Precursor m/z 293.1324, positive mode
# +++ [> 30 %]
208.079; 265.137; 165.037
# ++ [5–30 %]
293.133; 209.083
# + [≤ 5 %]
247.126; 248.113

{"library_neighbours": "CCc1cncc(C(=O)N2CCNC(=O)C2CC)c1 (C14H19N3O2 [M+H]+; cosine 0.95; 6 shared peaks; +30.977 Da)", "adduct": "[M+H]+", "formula": "C15H20N2O2S", "fragments": "265.137 C14H21N2OS+, 247.126 C14H19N2S+, 208.079 C11H14NOS+, 165.037 C9H9OS+", "neutral_losses": "CO (carbon monoxide) to 265.137", "rdbe": "7", "smiles": "CCC1C(=O)NCCN1C(=O)c1cc(SC)ccc1C", "instrument": "Bruker timsTOF Pro 2", "collision_energy": "20 eV"}
